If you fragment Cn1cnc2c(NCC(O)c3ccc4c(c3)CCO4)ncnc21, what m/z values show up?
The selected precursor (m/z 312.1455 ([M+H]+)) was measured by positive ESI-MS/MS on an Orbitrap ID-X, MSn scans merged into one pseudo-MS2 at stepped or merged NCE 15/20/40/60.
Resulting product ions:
294.1350 100
265.1084 29
145.0647 14
115.0541 14
117.0697 11
150.0773 10
91.0541 7
161.0834 5
133.0508 5
277.1086 4
267.1241 3
250.0849 3
222.0901 3
108.0555 2
